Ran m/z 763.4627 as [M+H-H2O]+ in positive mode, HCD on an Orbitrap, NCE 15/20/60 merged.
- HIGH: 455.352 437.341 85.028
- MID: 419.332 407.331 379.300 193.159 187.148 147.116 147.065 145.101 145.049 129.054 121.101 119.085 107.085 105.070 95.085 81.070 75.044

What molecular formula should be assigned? C42H68O13. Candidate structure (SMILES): CC1OC(OC2CCC3(C)C(CCC4(C)C3C=CC3=C5CC(C)(C)CCC5(CO)C(O)CC34C)C2(C)CO)C(O)C(OC2OC(CO)C(O)C(O)C2O)C1O. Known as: saikosaponin B.
